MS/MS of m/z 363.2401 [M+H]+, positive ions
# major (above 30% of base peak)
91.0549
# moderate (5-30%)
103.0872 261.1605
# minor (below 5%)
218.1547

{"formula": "C19H30N4O3", "precursor_ion": "C19H31N4O3+", "rdbe": "7", "groups": "amide, tertiary amine, urea, benzene ring, morpholine", "smiles": "CCNC(=O)CNC(=O)NC(CC)C1CN(Cc2ccccc2)CCO1", "instrument": "Bruker timsTOF Pro 2", "collision_energy": "40 eV", "ccs": "188.0"}
